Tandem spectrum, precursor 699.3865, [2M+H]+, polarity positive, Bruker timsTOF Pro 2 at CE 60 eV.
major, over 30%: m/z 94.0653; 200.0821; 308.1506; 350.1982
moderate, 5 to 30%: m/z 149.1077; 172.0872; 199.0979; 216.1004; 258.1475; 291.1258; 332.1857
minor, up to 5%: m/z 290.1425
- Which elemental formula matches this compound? C20H23N5O
- Give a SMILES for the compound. c1c(Nc2cnn(C)c2)cccc1C(=O)N(Cc1cccnc1)C(C)C
